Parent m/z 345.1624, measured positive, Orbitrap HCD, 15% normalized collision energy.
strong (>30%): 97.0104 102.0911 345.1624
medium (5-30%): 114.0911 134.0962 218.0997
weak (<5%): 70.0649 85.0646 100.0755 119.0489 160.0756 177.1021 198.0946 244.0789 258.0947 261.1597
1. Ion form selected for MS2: [M+H]+
2. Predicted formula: C19H24N2O2S
3. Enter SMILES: Cc1ccc(NC(=O)N(Cc2cccs2)C2CCOCC2)cc1C
